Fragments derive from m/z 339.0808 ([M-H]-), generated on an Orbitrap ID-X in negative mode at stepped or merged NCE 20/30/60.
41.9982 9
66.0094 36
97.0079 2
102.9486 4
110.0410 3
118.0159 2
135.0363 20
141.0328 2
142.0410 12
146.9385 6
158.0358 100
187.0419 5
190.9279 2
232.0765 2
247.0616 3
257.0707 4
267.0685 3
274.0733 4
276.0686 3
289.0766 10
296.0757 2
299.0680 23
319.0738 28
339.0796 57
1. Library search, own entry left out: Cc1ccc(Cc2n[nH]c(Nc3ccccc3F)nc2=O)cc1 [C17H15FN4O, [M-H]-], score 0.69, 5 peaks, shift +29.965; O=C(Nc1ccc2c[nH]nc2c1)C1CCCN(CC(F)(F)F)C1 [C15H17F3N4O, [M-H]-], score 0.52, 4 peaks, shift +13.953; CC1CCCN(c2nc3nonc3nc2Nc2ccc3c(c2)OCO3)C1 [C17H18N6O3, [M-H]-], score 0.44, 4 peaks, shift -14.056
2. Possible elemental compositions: C10H17F5N2O3S (+0.2 ppm), C16H10F2N6O (-1.0 ppm), C13H17ClN6OS (+2.3 ppm), C11H16N8OS2 (-2.3 ppm); 49 CHNOPSFCl formulas within 5 ppm
3. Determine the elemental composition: C16H10F2N6O
4. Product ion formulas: 319.0738 C16H8FN6O-, 299.0680 C16H7N6O-
5. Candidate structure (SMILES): Fc1ccccc1Nc1nc2nonc2nc1Nc1ccccc1F
